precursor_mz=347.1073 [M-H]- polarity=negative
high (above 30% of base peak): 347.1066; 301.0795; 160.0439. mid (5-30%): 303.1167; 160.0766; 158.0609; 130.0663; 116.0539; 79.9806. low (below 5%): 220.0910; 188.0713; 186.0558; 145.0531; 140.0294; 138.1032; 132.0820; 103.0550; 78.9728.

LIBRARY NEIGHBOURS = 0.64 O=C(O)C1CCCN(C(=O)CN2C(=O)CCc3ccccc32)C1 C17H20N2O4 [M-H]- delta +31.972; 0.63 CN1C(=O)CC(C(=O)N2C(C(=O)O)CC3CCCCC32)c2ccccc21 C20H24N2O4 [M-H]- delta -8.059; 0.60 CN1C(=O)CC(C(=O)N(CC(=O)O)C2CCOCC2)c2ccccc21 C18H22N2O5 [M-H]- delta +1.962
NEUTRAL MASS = 348.1144
CANDIDATE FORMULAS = C17H20N2O4S (+0.6 ppm), C12H21ClN6O2S (+3.0 ppm), C18H13FN6O (+3.1 ppm), C9H21FN4O7S (+8.8 ppm); 90 CHNOPSFCl formulas within 10 ppm
FORMULA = C17H20N2O4S
FRAGMENTS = 303.1167 C16H19N2O2S-; 301.0795 C16H15NO3S-; 160.0766 C10H10NO-; 160.0439 C6H10NO2S-; 158.0609 C10H8NO-
SMILES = CN1C(=O)CC(C(=O)NC2(C(=O)O)CCSCC2)c2ccccc21
INSTRUMENT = Bruker timsTOF Pro 2
COLLISION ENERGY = 20/40/60 eV combined
CCS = 183.2
